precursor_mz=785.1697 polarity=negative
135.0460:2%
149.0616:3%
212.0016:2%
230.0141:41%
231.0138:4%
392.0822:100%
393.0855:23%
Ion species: [2M-H]-. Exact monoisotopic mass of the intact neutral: 393.0882. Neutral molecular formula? C18H19NO7S. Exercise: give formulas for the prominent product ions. 230.0141 C8H8NO5S-. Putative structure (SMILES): COC(=O)c1ccc(OC)c(S(=O)(=O)NCCc2ccc(C(=O)O)cc2)c1. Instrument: Bruker timsTOF Pro 2. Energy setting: 20/40/60 eV combined. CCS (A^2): 271.2.
